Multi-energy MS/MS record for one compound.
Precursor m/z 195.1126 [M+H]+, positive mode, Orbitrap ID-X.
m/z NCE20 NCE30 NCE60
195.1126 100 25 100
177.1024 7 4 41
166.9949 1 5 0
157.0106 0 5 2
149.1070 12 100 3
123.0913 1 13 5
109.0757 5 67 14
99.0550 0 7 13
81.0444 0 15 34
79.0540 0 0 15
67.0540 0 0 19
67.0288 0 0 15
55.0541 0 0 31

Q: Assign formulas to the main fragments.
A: 177.1024 C10H13N2O+; 149.1070 C9H13N2+; 123.0913 C7H11N2+; 109.0757 C6H9N2+; 99.0550 C4H7N2O+; 81.0444 C4H5N2+; 67.0540 C5H7+; 67.0288 C3H3N2+
Q: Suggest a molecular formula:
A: C10H14N2O2
Q: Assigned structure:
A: O=C(O)c1cc(C2CCCCC2)[nH]n1
Q: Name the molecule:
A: 3-cyclohexyl-1H-pyrazole-5-carboxylic acid
